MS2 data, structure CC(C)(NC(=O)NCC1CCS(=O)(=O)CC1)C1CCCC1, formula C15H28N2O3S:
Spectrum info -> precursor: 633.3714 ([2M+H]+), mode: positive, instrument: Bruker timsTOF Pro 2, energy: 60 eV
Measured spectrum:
dominant, over 30% at m/z 147.048 164.074.
intermediate, 5 to 30% at m/z 69.070 81.070 111.117 190.054 207.082.
CCS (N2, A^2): 254.9
